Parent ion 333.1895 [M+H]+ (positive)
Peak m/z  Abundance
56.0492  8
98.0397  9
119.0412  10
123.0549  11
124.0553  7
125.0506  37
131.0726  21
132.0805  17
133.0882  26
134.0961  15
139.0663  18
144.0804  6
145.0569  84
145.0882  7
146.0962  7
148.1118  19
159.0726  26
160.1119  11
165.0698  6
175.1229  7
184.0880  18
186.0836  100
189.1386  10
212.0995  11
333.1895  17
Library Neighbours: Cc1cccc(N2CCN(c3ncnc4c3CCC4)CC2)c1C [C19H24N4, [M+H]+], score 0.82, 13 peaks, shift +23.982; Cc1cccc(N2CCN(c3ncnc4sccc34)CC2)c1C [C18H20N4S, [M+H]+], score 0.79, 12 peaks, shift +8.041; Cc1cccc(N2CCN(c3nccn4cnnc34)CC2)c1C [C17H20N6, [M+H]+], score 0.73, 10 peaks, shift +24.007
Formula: C18H22F2N4
Fragments: 212.0995 C10H12F2N3+, 186.0836 C8H10F2N3+, 160.1119 C11H14N+, 148.1118 C10H14N+, 145.0569 C6H7F2N2+, 134.0961 C9H12N+, 132.0805 C9H10N+, 125.0506 C6H6FN2+
Name: 4-(difluoromethyl)-6-[4-(2,3-dimethylphenyl)piperazin-1-yl]-2-methylpyrimidine
Smiles: c1ccc(C)c(C)c1N1CCN(c2cc(C(F)F)nc(C)n2)CC1
Instrument: Orbitrap ID-X
Collision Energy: NCE 60
